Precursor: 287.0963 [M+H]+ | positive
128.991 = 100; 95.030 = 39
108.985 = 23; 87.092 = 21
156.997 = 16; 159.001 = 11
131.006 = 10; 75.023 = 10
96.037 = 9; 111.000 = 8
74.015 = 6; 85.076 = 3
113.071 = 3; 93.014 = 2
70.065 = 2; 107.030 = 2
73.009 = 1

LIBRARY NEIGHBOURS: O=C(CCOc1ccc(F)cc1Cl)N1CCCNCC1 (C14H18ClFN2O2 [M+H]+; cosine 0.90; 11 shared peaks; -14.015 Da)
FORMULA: C13H16ClFN2O2
PRECURSOR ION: C13H17ClFN2O2+
FRAGMENTS: 128.991 C6H3ClF+; 108.985 C6H2Cl+; 95.030 C6H4F+
GROUPS: amide, secondary amine, benzene ring, piperazine, aryl fluoride, aryl chloride
SMILES: Clc1cc(F)ccc1OCCC(=O)N1CCNCC1
INSTRUMENT: Bruker timsTOF Pro 2
COLLISION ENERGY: 60 eV
CCS: 161.9
